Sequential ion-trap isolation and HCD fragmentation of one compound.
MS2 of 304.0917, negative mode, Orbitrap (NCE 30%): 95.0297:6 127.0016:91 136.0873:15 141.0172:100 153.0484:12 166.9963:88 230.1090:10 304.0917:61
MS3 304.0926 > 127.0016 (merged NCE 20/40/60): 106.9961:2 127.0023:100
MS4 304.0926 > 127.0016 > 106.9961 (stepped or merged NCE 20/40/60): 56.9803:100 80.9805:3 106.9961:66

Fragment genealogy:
C15H15FN3OS- -(C9H11N3O)-> C6H4FS- -(FH)-> C6H3S-
PRECURSOR_TYPE:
[M-H]-
Empirical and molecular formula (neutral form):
C15H16FN3OS
Tentative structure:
Cn1nc2c(c1NC(=O)CSc1ccc(F)cc1)CCC2
